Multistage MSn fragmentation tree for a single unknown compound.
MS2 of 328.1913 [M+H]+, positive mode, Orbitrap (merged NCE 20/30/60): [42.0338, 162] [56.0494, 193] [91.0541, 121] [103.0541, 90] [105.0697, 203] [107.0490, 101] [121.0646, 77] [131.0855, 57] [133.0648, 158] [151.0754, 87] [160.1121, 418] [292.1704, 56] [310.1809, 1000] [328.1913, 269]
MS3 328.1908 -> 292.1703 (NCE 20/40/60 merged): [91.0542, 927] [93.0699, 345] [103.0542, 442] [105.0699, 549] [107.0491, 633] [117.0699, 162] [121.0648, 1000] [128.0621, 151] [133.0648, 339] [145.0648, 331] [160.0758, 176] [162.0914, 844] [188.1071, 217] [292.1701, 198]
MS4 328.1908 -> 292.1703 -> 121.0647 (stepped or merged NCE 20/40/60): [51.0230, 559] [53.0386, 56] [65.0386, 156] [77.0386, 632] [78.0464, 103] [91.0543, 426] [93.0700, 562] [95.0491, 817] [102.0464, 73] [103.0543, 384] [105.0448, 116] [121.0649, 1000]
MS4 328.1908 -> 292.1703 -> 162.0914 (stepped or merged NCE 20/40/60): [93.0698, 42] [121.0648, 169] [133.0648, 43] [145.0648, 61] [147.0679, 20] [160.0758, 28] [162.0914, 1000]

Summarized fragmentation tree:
C20H26NO3+ -(H4O2)-> C20H22NO+ -(C12H13N)-> C8H9O+
C20H26NO3+ -(H4O2)-> C20H22NO+ -(C10H10)-> C10H12NO+
Q: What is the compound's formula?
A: C20H25NO3
Q: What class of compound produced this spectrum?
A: Organoheterocyclic compounds > Piperidines > Phenylpiperidines
Q: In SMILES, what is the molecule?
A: CC(C(O)c1ccc(O)cc1)N1CCC(O)(c2ccccc2)CC1
Q: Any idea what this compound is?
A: Traxoprodil
